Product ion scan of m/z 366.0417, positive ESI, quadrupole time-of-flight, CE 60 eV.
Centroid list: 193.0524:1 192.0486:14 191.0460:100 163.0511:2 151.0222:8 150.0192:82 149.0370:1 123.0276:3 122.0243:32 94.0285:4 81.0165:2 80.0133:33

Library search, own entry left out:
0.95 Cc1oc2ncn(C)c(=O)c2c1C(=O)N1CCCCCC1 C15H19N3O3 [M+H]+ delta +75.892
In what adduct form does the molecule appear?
[M+H]+
Neutral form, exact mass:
365.0334
What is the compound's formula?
C16H13Cl2N3O3
Fragment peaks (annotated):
191.0460 C9H7N2O3+
Tentative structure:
Cc1oc2ncn(C)c(=O)c2c1C(=O)N(C)c1cc(Cl)cc(Cl)c1
